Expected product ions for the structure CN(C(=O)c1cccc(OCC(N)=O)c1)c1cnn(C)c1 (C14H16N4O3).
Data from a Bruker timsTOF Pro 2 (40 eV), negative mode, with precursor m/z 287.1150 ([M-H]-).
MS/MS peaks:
Big peaks (>30%): 227.0949 [C12H11N4O-] / 230.0935 [C12H12N3O2-] / 213.0773 [C11H9N4O-] / 186.0673 [C10H8N3O-] / 187.0772 / 146.0491 [C8H6N2O-] / 212.0684 / 161.0455. Mid-size peaks (5-30%): 91.0431 / 92.0274 / 161.0725 [C9H9N2O-].
